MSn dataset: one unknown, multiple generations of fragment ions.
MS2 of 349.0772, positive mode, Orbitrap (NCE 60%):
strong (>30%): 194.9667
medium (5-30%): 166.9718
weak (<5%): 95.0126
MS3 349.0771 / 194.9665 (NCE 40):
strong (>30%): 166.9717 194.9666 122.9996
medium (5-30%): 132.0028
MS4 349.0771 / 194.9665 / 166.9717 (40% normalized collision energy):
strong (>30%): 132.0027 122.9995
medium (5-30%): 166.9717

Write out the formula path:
C17H18ClN2O2S+, minus C8H14N2O gives C9H4ClOS+, minus CO gives C8H4ClS+
- How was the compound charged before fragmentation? [M+H]+
- Formula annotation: C17H17ClN2O2S
- Identify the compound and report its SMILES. CN(C)C(CNC(=O)c1sc2ccccc2c1Cl)c1ccco1
